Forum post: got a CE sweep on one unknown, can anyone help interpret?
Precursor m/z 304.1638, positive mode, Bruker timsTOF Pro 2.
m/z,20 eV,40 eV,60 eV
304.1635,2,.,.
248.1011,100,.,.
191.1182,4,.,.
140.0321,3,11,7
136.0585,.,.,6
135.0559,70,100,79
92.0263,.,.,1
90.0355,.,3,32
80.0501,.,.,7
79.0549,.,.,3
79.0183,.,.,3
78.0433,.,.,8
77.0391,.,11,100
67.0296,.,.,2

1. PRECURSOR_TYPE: [M+H]+
2. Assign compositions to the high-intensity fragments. 248.1011 C10H13F3N3O+, 140.0321 C4H5F3NO+, 135.0559 C7H7N2O+
3. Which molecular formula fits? C14H20F3N3O
4. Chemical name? 1-tert-butyl-5-cyclopropyl-N-methyl-N-(2,2,2-trifluoroethyl)-1H-pyrazole-3-carboxamide
5. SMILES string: CN(CC(F)(F)F)C(=O)c1cc(C2CC2)n(C(C)(C)C)n1
